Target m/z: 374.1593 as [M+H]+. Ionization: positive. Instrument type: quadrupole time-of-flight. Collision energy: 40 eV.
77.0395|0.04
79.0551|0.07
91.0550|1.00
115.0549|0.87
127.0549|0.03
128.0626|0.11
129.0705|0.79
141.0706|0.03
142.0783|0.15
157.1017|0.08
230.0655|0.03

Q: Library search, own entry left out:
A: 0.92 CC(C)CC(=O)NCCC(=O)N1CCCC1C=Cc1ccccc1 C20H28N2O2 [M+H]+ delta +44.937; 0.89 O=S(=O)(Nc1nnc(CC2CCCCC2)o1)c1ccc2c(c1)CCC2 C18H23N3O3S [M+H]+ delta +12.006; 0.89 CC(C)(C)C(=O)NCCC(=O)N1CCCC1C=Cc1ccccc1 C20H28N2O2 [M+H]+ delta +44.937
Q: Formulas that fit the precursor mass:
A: C20H23NO6 (-1.4 ppm), C19H18F3N5 (+1.6 ppm), C11H22F3N7O2S (+3.3 ppm); 80 CHNOPSFCl formulas within 10 ppm
Q: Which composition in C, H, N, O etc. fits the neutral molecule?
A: C19H18F3N5
Q: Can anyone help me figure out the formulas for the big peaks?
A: 157.1017 C12H13+, 129.0705 C10H9+, 115.0549 C9H7+, 91.0550 C7H7+, 79.0551 C6H7+, 77.0395 C6H5+
Q: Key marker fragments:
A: 91.0550 = benzyl/tropylium, 77.0395 = phenyl
Q: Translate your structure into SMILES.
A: Cc1cc(N2CCCC2C=Cc2ccccc2)n2nc(C(F)(F)F)nc2n1
